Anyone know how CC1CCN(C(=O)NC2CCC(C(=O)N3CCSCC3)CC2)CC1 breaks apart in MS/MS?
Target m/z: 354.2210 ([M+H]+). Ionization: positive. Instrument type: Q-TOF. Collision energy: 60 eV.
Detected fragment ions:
```
- 76.0217,72 = C2H6NS+
- 77.0393,52 = C6H5+
- 79.0547,298 = C6H7+
- 81.0703,1000 = C6H9+
- 83.0858,106 = C6H11+
- 84.0812,34 = C5H10N+
- 97.0659,40 = C6H9O+
- 98.0970,25 = C6H12N+
- 100.1126,751 = C6H14N+
- 104.0534,469 = C4H10NS+
- 126.0919,146 = C7H12NO+
- 130.0328,44 = C5H8NOS+
```
Collision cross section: 191.8
